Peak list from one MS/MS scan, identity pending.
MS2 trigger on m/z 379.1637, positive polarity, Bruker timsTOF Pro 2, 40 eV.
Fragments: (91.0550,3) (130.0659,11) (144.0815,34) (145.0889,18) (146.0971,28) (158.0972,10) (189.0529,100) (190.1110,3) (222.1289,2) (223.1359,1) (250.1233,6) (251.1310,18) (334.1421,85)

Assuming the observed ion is [M+H]+, M is 379.1637 - 1.0073 = 378.1564 Da.
101 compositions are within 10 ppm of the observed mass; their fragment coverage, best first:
C15H19FN8O3 0.0 ppm, 100%
C17H22F4N2O3 -0.6 ppm, 100%
C20H21F3N2O2 +2.4 ppm, 100%
C18H18N8O2 +3.0 ppm, 100%
C20H21F3N2O2 and C18H18N8O2 explain the fragments about equally well. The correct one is C20H21F3N2O2 (+2.4 ppm, RDBE 10).
Formulas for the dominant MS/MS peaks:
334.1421 C19H19F3NO+, loss of formamide (or NH3 + CO) (CH3NO)
189.0529 C9H8F3O+, loss of C11H14N2O
145.0889 C10H11N+, loss of C10H11F3NO2
Best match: CC1CC(C(N)=O)c2ccccc2N1Cc1cccc(OCC(F)(F)F)c1 [C20H21F3N2O2]
